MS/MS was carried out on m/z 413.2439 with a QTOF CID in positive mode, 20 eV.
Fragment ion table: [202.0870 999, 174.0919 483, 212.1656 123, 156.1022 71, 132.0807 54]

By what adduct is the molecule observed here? [M+H]+
Write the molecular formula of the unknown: C24H32N2O4
Structure, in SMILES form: CC(=O)N1Cc2ccccc2CC1C(=O)N1CC2CCCC2(C(=O)OC(C)(C)C)C1
